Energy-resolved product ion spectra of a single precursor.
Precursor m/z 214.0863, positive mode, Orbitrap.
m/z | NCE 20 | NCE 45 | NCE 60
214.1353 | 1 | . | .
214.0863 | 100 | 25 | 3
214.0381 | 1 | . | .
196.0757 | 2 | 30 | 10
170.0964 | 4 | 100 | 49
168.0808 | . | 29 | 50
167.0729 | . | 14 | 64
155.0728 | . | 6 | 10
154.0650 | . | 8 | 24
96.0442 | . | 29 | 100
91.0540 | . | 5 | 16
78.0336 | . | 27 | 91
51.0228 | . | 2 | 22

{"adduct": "[M+H]+", "fragments": "196.0757 C13H10NO+; 170.0964 C12H12N+; 168.0808 C12H10N+; 167.0729 C12H9N+; 155.0728 C11H9N+; 154.0650 C11H8N+; 91.0540 C7H7+; 78.0336 C5H4N+", "formula": "C13H11NO2", "name": "2-methyl-3-(pyridin-2-yl)benzoic acid", "smiles": "c1ccc(-c2cccc(C(=O)O)c2C)nc1"}
